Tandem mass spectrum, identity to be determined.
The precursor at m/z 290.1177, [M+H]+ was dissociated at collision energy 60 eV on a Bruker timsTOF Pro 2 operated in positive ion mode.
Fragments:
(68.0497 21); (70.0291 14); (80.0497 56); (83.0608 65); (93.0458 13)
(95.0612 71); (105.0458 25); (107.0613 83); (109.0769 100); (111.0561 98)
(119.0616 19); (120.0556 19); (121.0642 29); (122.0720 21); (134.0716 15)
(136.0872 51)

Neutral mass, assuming [M+H]+: 290.1177 - 1.0073 = 289.1104 Da.
Elemental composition C11H19N3O4S (+2.8 ppm, RDBE 4), picked from 33 formulas within 10 ppm.
Going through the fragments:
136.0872 C7H10N3+, loss of C4H10O4S
111.0561 C5H7N2O+, loss of C6H13NO3S
109.0769 C6H9N2+, loss of C5H11NO4S
107.0613 C6H7N2+, loss of C5H13NO4S
95.0612 C5H7N2+, loss of C6H13NO4S
83.0608 C4H7N2+, loss of C7H13NO4S
80.0497 C5H6N+, loss of C6H14N2O4S
Here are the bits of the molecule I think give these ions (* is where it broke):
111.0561 *OC(*)c1cnn(C)c1
109.0769 *CC(*)c1cnn(C)c1
107.0613 *CC(*)c1cnn(C)c1
95.0612 *C(*)c1cnn(C)c1
Confirmed: COCCS(=O)(=O)N1CCOC(c2cnn(C)c2)C1 (C11H19N3O4S).
